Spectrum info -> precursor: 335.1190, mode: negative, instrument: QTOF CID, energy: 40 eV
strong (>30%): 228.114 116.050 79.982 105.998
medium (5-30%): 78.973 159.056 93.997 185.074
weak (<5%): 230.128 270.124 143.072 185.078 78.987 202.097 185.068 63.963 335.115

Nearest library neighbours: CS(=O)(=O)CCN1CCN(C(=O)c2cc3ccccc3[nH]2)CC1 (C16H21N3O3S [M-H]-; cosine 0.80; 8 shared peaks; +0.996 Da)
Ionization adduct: [M-H]-
Identify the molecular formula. C15H20N4O3S
Structure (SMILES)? NS(=O)(=O)CCN1CCN(C(=O)c2cc3ccccc3[nH]2)CC1
